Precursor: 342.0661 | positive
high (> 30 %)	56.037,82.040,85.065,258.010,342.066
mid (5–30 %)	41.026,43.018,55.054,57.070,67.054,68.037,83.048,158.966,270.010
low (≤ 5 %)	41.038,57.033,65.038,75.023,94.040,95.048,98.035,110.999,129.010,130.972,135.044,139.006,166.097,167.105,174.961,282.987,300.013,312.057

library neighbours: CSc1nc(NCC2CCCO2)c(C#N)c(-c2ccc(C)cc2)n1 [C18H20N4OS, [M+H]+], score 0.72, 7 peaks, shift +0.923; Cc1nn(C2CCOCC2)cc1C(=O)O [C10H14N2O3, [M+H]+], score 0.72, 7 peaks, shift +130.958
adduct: [M+H]+
candidate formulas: C7H19Cl2FN5O3P (+0.5 ppm), C16H17Cl2NO3 (+0.8 ppm), C14H16ClN3O3S (-3.7 ppm), C16H4FN9 (+4.3 ppm); 51 CHNOPSFCl formulas within 5 ppm
formula: C14H16ClN3O3S
precursor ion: C14H17ClN3O3S+
smiles: O=S(=O)(Nc1cnn(C2CCOCC2)c1)c1cccc(Cl)c1
instrument: Orbitrap ID-X, MSn scans merged into one pseudo-MS2
collision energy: merged NCE 20/30/40/60
